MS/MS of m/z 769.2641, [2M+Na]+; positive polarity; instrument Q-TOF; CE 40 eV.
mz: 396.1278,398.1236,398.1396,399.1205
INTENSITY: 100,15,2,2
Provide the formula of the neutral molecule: C17H27NO4S2
What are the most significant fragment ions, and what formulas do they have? 396.1278 C17H27NNaO4S2+
